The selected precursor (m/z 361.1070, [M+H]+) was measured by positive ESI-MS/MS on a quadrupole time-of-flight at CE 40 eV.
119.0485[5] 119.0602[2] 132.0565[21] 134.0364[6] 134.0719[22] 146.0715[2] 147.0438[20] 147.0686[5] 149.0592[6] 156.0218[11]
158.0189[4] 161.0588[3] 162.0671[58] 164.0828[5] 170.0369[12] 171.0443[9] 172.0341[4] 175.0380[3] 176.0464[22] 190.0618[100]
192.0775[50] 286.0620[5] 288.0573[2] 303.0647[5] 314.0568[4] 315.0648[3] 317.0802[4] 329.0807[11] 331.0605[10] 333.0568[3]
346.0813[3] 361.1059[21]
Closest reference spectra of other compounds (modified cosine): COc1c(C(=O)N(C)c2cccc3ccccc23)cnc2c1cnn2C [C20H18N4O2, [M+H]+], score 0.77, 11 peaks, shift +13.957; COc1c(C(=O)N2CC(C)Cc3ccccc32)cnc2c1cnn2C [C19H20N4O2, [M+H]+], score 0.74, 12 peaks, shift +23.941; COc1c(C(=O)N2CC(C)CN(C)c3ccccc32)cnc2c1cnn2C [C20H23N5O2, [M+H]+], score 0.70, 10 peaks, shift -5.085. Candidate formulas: C13H18FN4O5P (-0.4 ppm), C17H17ClN4O3 (+2.2 ppm), C9H21ClN6O5S (+4.0 ppm); 121 CHNOPSFCl formulas within 10 ppm. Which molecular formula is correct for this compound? C17H17ClN4O3. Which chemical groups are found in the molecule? amide; methoxy; benzene ring; pyridine; pyrazole; aryl chloride. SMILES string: COc1ccc(N(C)C(=O)c2cnc3c(cnn3C)c2OC)cc1Cl.
